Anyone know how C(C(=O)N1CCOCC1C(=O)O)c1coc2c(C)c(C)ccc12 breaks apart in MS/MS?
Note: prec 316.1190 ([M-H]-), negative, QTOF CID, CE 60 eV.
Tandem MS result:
- 5-30%: 185.0594
- >30%: 129.0709, 130.0512, 157.0657
